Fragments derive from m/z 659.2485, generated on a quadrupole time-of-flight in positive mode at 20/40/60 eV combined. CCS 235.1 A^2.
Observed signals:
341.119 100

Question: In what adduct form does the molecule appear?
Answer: [2M+Na]+
Question: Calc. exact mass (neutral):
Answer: 318.1292
Question: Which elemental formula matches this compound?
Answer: C16H16F2N4O
Question: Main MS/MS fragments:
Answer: 341.119 C16H16F2N4NaO+
